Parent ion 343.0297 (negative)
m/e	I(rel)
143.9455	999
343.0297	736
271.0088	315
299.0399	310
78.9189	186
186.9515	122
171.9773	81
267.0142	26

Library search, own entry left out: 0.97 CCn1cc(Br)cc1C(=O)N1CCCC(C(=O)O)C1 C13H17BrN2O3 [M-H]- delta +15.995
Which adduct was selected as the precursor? [M-H]-
Neutral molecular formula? C13H17BrN2O4
Interpreted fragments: 299.0399 C12H16BrN2O2-; 271.0088 C10H12BrN2O2-; 186.9515 C5H4BrN2O-; 143.9455 C4H3BrN-; 78.9189 Br-
Write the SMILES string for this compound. CCn1cc(Br)cc1C(=O)N1CCC(OC)(C(=O)O)C1
MS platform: Bruker timsTOF Pro 2
CE: 20/40/60 eV combined
Collision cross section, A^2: 171.5
